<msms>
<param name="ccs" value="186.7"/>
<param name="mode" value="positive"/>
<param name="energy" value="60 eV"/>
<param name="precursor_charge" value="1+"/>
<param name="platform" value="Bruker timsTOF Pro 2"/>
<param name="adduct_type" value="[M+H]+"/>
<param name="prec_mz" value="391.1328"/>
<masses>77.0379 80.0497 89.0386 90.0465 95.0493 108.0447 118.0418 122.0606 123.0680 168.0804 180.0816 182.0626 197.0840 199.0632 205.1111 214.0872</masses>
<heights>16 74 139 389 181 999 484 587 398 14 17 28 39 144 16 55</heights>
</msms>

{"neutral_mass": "390.1249", "formula": "C19H22N2O5S", "precursor_ion": "C19H23N2O5S+", "smiles": "COc1ccc(NS(=O)(=O)c2cc(C(=O)N3CCOCC3)ccc2C)cc1"}
